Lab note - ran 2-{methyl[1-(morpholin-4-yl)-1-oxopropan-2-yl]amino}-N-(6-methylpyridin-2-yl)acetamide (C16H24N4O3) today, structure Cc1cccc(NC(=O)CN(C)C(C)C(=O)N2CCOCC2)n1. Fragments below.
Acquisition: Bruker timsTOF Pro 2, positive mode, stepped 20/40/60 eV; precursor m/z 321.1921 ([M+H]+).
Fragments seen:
149.0716;100
100.0760;66
185.1292;48
321.1925;40
206.1294;40
109.0764;21
135.0923;20
121.0766;19
92.0496;12
98.0603;12
114.0917;9
188.1189;8
70.0654;7
72.0809;6
135.0559;4
173.1291;2
CCS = 177.0
